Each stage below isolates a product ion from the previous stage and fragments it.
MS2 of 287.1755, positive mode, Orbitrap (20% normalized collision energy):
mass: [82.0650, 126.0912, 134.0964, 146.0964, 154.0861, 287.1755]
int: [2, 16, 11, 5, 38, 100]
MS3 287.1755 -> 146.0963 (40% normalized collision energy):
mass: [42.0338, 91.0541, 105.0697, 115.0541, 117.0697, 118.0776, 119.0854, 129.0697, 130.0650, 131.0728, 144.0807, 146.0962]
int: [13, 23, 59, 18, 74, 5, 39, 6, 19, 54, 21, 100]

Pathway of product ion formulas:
C17H23N2O2+ -(C7H11NO2)-> C10H12N+
What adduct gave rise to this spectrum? [M+H]+. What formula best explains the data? C17H22N2O2. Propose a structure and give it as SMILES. O=C(N1CCc2ccccc2C1)C12CNCC1CCOC2.
